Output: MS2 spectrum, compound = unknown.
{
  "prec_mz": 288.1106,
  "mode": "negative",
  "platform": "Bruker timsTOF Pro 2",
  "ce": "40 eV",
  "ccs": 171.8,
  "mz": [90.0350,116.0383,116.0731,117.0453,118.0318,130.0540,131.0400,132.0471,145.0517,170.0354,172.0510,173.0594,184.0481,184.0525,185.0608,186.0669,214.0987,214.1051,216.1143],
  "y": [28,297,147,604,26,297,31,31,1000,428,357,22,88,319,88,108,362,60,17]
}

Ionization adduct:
[M-H]-
Which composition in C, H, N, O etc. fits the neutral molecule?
C13H15N5O3
Which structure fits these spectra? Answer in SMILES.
CCCN(CC(=O)O)C(=O)c1ccc(-n2cnnn2)cc1
Annotated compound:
2-{N-propyl-1-[4-(1H-1,2,3,4-tetrazol-1-yl)phenyl]formamido}acetic acid
